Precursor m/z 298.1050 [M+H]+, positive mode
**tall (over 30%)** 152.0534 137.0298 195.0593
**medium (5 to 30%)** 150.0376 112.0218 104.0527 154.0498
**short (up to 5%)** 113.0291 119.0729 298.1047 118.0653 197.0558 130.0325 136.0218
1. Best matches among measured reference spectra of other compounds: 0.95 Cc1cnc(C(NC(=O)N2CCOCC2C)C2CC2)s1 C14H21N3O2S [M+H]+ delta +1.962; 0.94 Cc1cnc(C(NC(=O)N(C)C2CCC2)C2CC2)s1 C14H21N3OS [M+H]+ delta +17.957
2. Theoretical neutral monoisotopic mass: 297.0970
3. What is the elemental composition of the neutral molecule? C13H19N3OS2
4. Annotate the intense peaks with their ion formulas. 195.0593 C9H11N2OS+; 152.0534 C8H10NS+; 150.0376 C8H8NS+; 137.0298 C7H7NS+; 113.0291 C5H7NS+; 112.0218 C5H6NS+; 104.0527 C4H10NS+
5. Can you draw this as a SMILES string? Cc1csc(C(NC(=O)N2CCSCC2)C2CC2)n1
6. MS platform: Bruker timsTOF Pro 2
7. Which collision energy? stepped 20/40/60 eV
8. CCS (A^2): 168.4
